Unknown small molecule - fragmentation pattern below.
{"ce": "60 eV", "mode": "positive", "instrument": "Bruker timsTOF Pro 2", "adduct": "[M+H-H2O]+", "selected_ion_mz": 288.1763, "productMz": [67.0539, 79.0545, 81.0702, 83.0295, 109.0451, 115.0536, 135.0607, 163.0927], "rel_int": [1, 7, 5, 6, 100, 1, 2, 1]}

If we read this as [M+H-H2O]+, the neutral should be 288.1763 + 17.0033 = 305.1796 Da.
Elemental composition C18H24FNO2 (+1.6 ppm, RDBE 7), picked from 13 formulas within 10 ppm.
Observed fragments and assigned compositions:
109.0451 C7H6F+, loss of C11H17NO; fluorobenzyl
81.0702 C6H9+, loss of C12H14FNO
79.0545 C6H7+, loss of C12H16FNO
Product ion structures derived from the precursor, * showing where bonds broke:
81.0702 *CC1CCCC1*
Compound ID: 1-(3-fluorophenyl)-N-[(2-hydroxycyclopentyl)methyl]cyclopentane-1-carboxamide; molecular formula C18H24FNO2; SMILES O=C(NCC1CCCC1O)C1(c2cccc(F)c2)CCCC1
